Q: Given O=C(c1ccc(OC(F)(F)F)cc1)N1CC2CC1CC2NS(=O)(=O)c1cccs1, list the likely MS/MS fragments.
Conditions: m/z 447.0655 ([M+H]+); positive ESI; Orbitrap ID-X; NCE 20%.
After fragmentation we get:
189.016 46 C8H4F3O2+
206.042 3 C8H7F3NO2+
284.089 2 C14H13F3NO2+
363.061 2
447.065 100 C18H18F3N2O4S2+
